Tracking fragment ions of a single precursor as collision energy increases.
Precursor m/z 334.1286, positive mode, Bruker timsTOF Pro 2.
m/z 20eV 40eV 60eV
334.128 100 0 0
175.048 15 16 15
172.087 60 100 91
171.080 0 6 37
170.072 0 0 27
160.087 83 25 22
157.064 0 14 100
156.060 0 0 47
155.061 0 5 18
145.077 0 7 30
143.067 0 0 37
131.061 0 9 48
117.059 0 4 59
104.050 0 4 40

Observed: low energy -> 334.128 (C16H15F3N5+) base peak; high energy -> 157.064 (C9H7N3+) base peak.
ADDUCT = [M+H]+
FRAGMENTS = 175.048 C7H6F3N2+; 172.087 C10H10N3+; 171.080 C10H9N3+; 170.072 C10H8N3+; 160.087 C9H10N3+; 157.064 C9H7N3+; 155.061 C10H7N2+
FORMULA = C16H14F3N5
SMILES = Cn1cc(CNc2cc(C(F)(F)F)ccn2)c(-c2ccncc2)n1
